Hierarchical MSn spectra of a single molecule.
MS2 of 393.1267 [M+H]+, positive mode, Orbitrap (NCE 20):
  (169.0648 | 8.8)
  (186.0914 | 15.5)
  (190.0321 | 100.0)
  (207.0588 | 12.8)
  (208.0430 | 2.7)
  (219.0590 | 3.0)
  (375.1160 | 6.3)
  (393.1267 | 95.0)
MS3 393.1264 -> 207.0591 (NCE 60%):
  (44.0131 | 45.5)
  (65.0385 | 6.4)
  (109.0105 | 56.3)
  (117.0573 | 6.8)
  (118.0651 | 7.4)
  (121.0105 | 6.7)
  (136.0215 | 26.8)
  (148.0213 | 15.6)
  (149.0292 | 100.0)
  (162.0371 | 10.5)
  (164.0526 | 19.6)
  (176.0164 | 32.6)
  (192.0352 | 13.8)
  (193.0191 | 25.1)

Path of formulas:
C22H21N2O3S+ -(C12H10O2)-> C10H11N2OS+
From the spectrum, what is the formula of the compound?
C22H20N2O3S
Which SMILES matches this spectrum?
C(=O)(c1ccc2nc(CC)sc2c1)N1CCC2(CC1)OC(=O)c1ccccc12
